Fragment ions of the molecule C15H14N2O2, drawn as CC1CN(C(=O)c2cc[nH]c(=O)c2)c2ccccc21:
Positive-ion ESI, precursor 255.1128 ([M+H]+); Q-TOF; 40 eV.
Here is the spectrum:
66.0341(4) | 77.0260(8) | 78.0335(5) | 91.0539(3) | 94.0289(22) | 95.0368(100) | 117.0574(5) | 118.0655(53) | 122.0239(20) | 132.0810(12) | 133.0884(11) | 134.0958(3) | 142.0649(7) | 160.0757(10) | 237.1022(4) | 255.1116(4)
Collision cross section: 164.2
